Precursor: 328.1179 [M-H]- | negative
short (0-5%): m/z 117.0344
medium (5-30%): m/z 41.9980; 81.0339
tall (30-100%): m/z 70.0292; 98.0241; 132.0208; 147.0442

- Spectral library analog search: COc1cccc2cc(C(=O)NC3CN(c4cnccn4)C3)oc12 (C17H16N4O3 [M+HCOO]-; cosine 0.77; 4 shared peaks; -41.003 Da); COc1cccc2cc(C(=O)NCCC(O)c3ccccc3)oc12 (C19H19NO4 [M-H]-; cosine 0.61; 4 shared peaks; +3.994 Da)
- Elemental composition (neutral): C18H19NO5
- Main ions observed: 147.0442 C9H7O2-; 132.0208 C8H4O2-; 98.0241 C4H4NO2-; 70.0292 C3H4NO-; 41.9980 CNO-
- Predicted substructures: amide; alcohol; methoxy; benzene ring; furan
- 2D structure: COc1cccc2cc(C(=O)NCC(C)(O)Cc3ccco3)oc12
- Instrument: Orbitrap ID-X
- Collision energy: NCE 60%
